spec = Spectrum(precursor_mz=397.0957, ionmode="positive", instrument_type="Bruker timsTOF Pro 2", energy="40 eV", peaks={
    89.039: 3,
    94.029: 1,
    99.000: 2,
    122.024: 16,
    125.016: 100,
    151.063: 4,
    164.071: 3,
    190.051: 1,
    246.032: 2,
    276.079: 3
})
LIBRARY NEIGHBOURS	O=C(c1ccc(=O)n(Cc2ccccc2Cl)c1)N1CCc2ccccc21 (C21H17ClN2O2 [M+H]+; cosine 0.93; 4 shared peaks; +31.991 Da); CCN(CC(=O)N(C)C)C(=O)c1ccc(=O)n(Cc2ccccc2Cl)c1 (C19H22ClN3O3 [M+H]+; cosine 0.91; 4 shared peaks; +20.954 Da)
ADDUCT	[M+H]+
FORMULA	C21H17ClN2O4
FRAGMENTS	125.016 C7H6Cl+, 122.024 C6H4NO2+, 89.039 C7H5+
RDBE	14
SMILES	O=C(Nc1cccc2c1OCCO2)c1ccc(=O)n(Cc2ccccc2Cl)c1
